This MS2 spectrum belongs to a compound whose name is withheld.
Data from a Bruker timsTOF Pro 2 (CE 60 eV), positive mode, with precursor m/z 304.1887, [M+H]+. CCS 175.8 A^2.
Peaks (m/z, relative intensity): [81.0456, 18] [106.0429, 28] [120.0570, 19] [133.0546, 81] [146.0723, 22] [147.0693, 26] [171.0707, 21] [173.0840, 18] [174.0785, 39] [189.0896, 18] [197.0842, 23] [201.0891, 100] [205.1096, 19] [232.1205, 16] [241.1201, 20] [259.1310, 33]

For [M+H]+ the neutral molecule weighs 304.1887 - 1.0073 = 303.1814.
15 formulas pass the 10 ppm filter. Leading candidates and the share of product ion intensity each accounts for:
C14H21N7O +2.2 ppm, 91%
C12H26N5O2P -3.3 ppm, 69%
C13H26ClN5O -3.8 ppm, 65%
Scoring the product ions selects C14H21N7O (mass error +2.2 ppm, RDBE 8).
Formulas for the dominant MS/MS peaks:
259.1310 C12H15N6O+, loss of dimethylamine or ethylamine (C2H7N)
241.1201 C12H13N6+, loss of C2H9NO
205.1096 C10H13N4O+, loss of C4H9N3
201.0891 C9H9N6+, loss of C5H13NO
174.0785 C8H8N5+, loss of C6H14N2O
173.0840 C9H9N4+, loss of C5H13N3O
147.0693 C7H7N4+, loss of C7H15N3O
146.0723 C8H8N3+, loss of C6H14N4O
120.0570 C6H6N3+, loss of C8H16N4O
Hit: (3R,5R)-5-[(dimethylamino)methyl]-1-{6-[(1H-pyrazol-4-yl)amino]pyrimidin-4-yl}pyrrolidin-3-ol, C14H21N7O, N1(c2cc(Nc3cn[nH]c3)ncn2)CC(O)CC1CN(C)C
